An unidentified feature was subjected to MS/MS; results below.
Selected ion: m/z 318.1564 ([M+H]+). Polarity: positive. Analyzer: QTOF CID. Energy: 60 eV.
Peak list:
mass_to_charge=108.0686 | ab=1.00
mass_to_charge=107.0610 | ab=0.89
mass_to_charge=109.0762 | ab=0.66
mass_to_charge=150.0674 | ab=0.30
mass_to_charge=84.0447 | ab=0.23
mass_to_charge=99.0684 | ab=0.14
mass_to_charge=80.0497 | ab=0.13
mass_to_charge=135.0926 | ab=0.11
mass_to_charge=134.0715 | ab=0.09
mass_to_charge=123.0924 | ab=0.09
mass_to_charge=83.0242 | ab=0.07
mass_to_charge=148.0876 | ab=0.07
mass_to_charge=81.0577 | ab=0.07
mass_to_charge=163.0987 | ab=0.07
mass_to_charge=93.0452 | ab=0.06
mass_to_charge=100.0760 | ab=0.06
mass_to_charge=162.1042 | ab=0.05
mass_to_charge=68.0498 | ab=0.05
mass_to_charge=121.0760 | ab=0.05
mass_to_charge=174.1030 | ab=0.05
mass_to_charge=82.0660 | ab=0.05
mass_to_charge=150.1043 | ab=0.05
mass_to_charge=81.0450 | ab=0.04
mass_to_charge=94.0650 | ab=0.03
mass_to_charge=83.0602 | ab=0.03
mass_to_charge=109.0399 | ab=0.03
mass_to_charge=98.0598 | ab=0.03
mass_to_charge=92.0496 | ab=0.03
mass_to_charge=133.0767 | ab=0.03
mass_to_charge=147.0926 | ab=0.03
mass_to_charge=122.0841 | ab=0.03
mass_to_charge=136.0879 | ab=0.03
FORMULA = C15H19N5O3
SMILES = Cc1cc(C(=O)N2CCOC(C)C2c2nc(C)no2)nc(C)n1
